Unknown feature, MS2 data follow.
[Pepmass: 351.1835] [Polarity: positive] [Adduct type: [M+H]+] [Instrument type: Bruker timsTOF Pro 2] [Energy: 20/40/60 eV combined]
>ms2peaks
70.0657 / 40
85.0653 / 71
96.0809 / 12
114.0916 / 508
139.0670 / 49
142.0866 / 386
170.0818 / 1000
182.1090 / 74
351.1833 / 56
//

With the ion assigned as [M+H]+, the free molecule has mass 351.1835 - 1.0073 = 350.1762.
Exam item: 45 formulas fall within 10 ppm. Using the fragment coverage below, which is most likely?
C18H27N2O3P +0.8 ppm, 100%
C14H24F2N4O4 -1.0 ppm, 100%
C17H23FN4O3 +2.3 ppm, 100%
C17H26N4O2S -4.1 ppm, 100%
The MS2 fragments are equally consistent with C17H23FN4O3 and with C18H27N2O3P; C17H23FN4O3 is the formula (+2.3 ppm, RDBE 8).
Taking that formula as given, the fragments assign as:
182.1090 C9H13FN3+, loss of C8H11NO3
170.0818 C8H12NO3+, loss of C9H12FN3
142.0866 C7H12NO2+, loss of C10H12FN3O
139.0670 C7H8FN2+, loss of C10H16N2O3
114.0916 C6H12NO+, loss of C11H12FN3O2
85.0653 C5H9O+, loss of C12H15FN4O2
70.0657 C4H8N+, loss of C13H16FN3O3
Substructures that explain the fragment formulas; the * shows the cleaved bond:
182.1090 *N1CCN(c2ncccc2F)CC1
170.0818 *C(=O)CN1CCCCC(O)C1=O
142.0866 *CN1CCCCC(O)C1=O
85.0653 *CCCCC(*)O
Correct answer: O=C(CN1CCCCC(O)C1=O)N1CCN(c2ncccc2F)CC1 with formula C17H23FN4O3
